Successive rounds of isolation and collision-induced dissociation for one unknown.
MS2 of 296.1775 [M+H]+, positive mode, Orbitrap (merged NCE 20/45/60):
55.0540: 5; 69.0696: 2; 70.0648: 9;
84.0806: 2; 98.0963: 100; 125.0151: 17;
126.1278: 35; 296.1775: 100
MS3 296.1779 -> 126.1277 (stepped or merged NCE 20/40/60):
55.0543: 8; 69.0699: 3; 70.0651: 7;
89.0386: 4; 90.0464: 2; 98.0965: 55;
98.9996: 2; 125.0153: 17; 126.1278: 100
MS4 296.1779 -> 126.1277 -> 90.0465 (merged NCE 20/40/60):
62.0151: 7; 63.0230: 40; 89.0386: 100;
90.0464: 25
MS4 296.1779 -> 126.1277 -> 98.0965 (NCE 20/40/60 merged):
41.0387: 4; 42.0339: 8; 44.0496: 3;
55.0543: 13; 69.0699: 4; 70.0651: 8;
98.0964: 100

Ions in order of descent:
C17H27ClNO+ -(C9H11ClO)-> C8H16N+ -(CH10N)-> C7H6+
C17H27ClNO+ -(C9H11ClO)-> C8H16N+ -(C2H4)-> C6H12N+
- Determine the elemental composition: C17H26ClNO
- Annotation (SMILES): Clc1ccc(CCCOCCCN2CCCCC2)cc1
- Exam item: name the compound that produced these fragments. Pitolisant
